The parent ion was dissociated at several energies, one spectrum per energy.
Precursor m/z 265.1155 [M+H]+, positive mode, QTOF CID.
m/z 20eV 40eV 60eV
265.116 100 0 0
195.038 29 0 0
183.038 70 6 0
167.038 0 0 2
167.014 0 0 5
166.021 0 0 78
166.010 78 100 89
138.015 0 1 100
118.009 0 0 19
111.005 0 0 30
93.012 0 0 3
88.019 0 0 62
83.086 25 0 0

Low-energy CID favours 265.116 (C14H15F2N2O+), whereas high-energy CID favours 138.015 (C7H2F2N+).
Q: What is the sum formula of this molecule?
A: C14H14F2N2O
Q: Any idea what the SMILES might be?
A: C1CCN(C(=O)c2c(F)cc(C#N)cc2F)C1(C)C
Q: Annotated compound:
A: 4-(2,2-dimethylpyrrolidine-1-carbonyl)-3,5-difluorobenzonitrile
